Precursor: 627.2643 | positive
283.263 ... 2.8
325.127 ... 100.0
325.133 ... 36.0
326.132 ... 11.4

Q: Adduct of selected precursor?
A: [2M+Na]+
Q: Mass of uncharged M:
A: 302.1379
Q: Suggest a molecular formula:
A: C15H18N4O3
Q: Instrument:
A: Bruker timsTOF Pro 2
Q: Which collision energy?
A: 40 eV
Q: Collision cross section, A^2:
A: 239.1
